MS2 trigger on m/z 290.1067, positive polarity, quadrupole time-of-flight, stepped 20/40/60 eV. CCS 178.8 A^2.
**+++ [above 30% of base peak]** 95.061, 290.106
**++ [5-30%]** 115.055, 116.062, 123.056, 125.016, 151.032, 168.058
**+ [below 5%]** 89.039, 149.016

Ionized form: [M+H]+. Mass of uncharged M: 289.0982. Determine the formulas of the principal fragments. 168.058 C9H11ClN+; 115.055 C9H7+; 95.061 C5H7N2+. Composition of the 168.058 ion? C9H11ClN+. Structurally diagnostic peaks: 125.016 = chlorobenzyl. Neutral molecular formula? C15H16ClN3O. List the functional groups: amide; benzene ring; pyrazole; aryl chloride. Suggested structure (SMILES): n1(C)cc(CC(=O)NC2CC2c2cccc(Cl)c2)cn1.
